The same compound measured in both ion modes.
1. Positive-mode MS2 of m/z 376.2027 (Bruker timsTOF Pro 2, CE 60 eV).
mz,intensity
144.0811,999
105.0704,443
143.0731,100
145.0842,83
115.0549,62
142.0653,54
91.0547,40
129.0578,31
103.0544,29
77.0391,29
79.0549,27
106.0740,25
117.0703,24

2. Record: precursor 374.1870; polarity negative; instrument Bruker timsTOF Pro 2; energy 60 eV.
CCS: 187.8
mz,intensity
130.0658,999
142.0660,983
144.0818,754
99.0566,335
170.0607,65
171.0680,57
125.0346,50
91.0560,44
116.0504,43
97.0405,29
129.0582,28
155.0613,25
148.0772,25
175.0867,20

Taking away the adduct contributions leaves 375.1954 from 376.2027 as [M+H]+; 375.1943 from 374.1870 as [M-H]-.
{"formula": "C23H25N3O2", "fragments": "from the [M+H]+ precursor, 144.0811 C10H10N+, 143.0731 C10H9N+, 142.0653 C10H8N+, 115.0549 C9H7+, 105.0704 C8H9+", "smiles": "Cc1ccc(CN2CCC(NC(=O)Cc3c[nH]c4c(C)cccc34)C2=O)cc1"}
